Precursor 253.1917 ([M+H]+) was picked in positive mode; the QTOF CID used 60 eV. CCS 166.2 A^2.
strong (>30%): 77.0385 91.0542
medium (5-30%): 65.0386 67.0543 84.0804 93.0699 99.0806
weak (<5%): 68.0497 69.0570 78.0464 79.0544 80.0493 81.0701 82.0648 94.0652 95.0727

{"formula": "C14H24N2O2", "smiles": "C1(C(=O)NC2CC3CCC(C2)N3)OC(C)CC1C"}
